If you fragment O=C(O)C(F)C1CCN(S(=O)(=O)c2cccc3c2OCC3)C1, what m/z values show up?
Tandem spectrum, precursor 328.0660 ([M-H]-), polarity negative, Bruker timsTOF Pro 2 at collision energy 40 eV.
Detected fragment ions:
intense (> 30 %): [119.0507 [C8H7O-] 183.0122 [C8H7O3S-] 198.0239 [C5H9FNO4S-]]
moderate (5–30 %): [97.0295 [C5H5O2-] 118.0424 [C8H6O-] 134.0371 166.0347 [C5H9FNO2S-]]
faint (≤ 5 %): [134.0610 142.0792 158.0739 168.0817 206.0411 264.0701 [C13H14NO3S-]]
